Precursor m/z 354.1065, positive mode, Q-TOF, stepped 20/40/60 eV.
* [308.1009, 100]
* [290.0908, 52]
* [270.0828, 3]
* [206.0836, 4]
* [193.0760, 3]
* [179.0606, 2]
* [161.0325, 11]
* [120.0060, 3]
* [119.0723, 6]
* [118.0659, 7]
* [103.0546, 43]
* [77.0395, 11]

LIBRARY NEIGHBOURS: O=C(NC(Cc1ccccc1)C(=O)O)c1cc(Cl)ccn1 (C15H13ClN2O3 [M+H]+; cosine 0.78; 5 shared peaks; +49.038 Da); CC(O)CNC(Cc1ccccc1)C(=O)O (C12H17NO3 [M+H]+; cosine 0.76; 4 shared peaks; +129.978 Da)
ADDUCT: [M+H]+
NEUTRAL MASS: 353.0987
CANDIDATE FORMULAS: C16H14F3N3O3 (+1.4 ppm), C13H19Cl2F2N5 (+1.9 ppm), C14H13F6N3O (+8.3 ppm); 97 CHNOPSFCl formulas within 10 ppm
FORMULA: C16H14F3N3O3
FRAGMENTS: 308.1009 C15H13F3N3O+, 290.0908 C15H11F3N3+, 103.0546 C8H7+
RDBE: 10
SMILES: Cc1cc(C(=O)NC(Cc2ccccc2)C(=O)O)nc(C(F)(F)F)n1
